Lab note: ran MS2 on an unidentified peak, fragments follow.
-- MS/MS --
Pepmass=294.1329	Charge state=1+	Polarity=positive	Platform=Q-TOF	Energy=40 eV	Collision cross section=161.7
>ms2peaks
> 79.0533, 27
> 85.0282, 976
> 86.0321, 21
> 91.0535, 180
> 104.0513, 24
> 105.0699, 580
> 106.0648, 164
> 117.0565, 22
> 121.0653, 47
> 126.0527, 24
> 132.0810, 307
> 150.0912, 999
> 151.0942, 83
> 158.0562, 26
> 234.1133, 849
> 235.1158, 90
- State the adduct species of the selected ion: [M+H]+
- What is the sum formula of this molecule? C15H19NO5
- Enter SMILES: c1(C(OC)C(=O)N2CCOC(CC(=O)O)C2)ccccc1
- Exam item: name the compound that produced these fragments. 2-{4-[(2R)-2-methoxy-2-phenylacetyl]morpholin-2-yl}acetic acid
